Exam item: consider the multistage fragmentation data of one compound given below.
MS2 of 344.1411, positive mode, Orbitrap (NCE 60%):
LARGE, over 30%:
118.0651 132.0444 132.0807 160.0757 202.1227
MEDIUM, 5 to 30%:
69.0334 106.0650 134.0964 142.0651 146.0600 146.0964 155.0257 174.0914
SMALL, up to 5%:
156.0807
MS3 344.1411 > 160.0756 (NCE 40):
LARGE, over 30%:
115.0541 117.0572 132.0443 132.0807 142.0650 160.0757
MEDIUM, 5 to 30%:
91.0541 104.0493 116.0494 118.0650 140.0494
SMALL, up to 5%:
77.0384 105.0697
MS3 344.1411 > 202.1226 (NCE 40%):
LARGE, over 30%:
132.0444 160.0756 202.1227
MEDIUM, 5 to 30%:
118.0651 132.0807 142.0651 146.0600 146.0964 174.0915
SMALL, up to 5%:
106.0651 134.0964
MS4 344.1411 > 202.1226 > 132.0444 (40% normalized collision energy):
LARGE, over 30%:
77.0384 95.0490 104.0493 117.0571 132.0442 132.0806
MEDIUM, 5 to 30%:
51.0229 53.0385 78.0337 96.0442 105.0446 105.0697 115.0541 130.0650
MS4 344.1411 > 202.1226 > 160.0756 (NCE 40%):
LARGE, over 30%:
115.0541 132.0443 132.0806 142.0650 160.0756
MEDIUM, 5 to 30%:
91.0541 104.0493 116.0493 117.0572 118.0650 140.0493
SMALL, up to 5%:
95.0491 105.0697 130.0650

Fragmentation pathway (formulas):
C20H23ClNO2+ -(C10H13ClO)-> C10H10NO+
C20H23ClNO2+ -(C7H7ClO)-> C13H16NO+ -(C5H10)-> C8H6NO+
C20H23ClNO2+ -(C7H7ClO)-> C13H16NO+ -(C3H6)-> C10H10NO+
Q: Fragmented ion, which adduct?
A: [M+H]+
Q: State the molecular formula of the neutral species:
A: C20H22ClNO2
Q: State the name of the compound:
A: 4-(4-Chloro-2-methyl-phenoxy)-1-(3,4-dihydro-2H-quinolin-1-yl)-butan-1-one
Q: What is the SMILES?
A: Cc1cc(Cl)ccc1OCCCC(=O)N1CCCc2ccccc21
